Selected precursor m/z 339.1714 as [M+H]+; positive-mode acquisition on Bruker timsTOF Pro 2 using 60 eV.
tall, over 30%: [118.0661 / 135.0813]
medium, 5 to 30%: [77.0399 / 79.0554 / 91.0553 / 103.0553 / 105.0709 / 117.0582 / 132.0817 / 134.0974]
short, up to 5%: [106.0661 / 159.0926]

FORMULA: C20H22N2O3
NAME: 1-[2-(4-methoxy-2-methylphenyl)acetyl]-3-methyl-2,3,4,5-tetrahydro-1H-1,4-benzodiazepin-5-one
SMILES: COc1ccc(CC(=O)N2CC(C)NC(=O)c3ccccc32)c(C)c1
